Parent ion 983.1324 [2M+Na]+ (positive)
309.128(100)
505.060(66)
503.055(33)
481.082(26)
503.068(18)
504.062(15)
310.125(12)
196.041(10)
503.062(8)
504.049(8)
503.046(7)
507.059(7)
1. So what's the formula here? C21H25BrN2O4S
2. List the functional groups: amide; sulfonamide; benzene ring; aryl bromide
3. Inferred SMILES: CN(C)S(=O)(=O)c1ccc2c(c1)CCCN2C(=O)CCCOc1ccc(Br)cc1
4. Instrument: Bruker timsTOF Pro 2
5. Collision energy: 60 eV
6. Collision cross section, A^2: 278.6
